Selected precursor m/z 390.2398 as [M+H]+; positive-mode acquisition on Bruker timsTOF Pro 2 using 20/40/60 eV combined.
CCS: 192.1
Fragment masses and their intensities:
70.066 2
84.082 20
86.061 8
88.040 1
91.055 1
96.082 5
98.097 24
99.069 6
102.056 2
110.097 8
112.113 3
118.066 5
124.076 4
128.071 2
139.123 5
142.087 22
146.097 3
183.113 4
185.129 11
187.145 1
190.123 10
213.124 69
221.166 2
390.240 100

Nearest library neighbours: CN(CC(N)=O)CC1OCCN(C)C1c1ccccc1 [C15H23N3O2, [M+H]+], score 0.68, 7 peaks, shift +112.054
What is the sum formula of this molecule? C21H31N3O4
Elucidated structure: CN(CC1OCCN(C)C1c1ccccc1)C1CCCCN(CC(=O)O)C1=O
